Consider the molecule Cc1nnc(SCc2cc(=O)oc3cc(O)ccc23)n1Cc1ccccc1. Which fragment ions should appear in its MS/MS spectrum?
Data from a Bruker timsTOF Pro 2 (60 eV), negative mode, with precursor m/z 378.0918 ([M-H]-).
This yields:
113.006 53
117.035 25
145.029 89
146.038 100
172.088 60
174.032 16
186.019 4
204.060 18
CCS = 185.5
